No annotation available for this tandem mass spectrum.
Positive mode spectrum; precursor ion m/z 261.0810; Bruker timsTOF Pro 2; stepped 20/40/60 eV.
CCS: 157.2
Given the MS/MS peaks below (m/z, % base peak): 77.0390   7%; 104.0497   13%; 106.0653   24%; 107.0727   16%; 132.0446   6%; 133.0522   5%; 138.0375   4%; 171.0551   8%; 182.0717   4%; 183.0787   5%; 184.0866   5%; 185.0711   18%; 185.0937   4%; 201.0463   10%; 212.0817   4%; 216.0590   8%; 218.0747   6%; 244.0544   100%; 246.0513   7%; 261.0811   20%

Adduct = [M+H]+
Formula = C12H12N4OS
Smiles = Cc1cc(Sc2ncccn2)ccc1NC(N)=O
